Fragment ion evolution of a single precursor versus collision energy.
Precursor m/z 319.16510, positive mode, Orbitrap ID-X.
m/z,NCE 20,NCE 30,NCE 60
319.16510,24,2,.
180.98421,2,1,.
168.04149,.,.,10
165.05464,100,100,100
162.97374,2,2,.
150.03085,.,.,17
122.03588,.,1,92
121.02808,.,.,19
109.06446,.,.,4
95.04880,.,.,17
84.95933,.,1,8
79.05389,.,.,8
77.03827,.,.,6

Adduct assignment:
[M+H]+
Fragment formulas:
165.05464 C9H9O3+; 150.03085 C8H6O3+; 122.03588 C7H6O2+; 121.02808 C7H5O2+; 95.04880 C6H7O+
Proposed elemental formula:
C17H22N2O4
Deduced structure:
COc1cccc(C(=O)N2CCC3(CC2)CNC(=O)C3)c1OC
